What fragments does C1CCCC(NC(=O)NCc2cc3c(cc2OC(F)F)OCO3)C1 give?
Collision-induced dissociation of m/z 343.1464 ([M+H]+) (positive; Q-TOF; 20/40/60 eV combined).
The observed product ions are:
151.0396[1.00]
201.0365[0.49] (C9H7F2O3+)
153.0358[0.19]
178.0505[0.14]
343.1466[0.10] (C16H21F2N2O4+)
97.0452[0.06]
77.0389[0.06] (C6H5+)
121.0287[0.05] (C7H5O2+)
CCS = 178.9
